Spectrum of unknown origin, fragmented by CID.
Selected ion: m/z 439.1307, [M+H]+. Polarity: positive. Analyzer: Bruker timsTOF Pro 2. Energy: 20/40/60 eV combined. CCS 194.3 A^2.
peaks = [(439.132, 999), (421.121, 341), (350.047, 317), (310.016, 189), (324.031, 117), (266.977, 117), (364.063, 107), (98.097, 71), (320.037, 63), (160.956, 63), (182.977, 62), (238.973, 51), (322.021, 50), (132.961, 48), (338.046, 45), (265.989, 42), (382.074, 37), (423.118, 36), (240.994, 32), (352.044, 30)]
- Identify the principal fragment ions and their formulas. 421.121 C20H23Cl2N4O2+; 364.063 C17H16Cl2N3O2+; 350.047 C16H14Cl2N3O2+; 324.031 C14H12Cl2N3O2+; 98.097 C6H12N+
- Determine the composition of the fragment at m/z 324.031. C14H12Cl2N3O2+
- Elemental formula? C20H24Cl2N4O3
- Unsaturation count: 10
- What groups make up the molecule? amide, alcohol, tertiary amine, benzene ring, piperazine, aryl chloride
- Name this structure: 1-{4-[6-(2,3-dichlorophenoxy)pyridazine-3-carbonyl]-2-methylpiperazin-1-yl}-2-methylpropan-2-ol
- Structure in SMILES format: CC1CN(C(=O)c2ccc(Oc3cccc(Cl)c3Cl)nn2)CCN1CC(C)(C)O
